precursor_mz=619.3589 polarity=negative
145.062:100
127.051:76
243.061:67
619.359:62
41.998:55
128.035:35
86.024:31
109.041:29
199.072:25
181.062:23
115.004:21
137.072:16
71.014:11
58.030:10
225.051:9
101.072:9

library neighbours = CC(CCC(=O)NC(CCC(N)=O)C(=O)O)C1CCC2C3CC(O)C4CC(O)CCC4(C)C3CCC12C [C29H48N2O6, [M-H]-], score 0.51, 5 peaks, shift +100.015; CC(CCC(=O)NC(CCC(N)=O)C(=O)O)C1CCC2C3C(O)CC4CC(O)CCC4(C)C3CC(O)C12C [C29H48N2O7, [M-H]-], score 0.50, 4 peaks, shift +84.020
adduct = [M-H]-
candidate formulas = C38H48N6S (+0.1 ppm), C23H49F4N10O3P (-0.2 ppm), C33H52N2O9 (-1.8 ppm), C25H58FN6O4PS2 (-3.4 ppm), C30H46F6N6O (+3.9 ppm); 165 CHNOPSFCl formulas within 5 ppm
formula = C33H52N2O9
diagnostic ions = 41.998 = cyanate
rdbe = 9
name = GSTO-IN-2
smiles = C12CCC3(C)C(C(C)CCC(=O)O)CCC3C1CCC1CC(OC(=O)C(CC(=O)O)NC(=O)CCC(N)C(=O)O)CCC12C
instrument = Orbitrap ID-X, MSn scans merged into one pseudo-MS2
collision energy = merged NCE 20/30/40/60
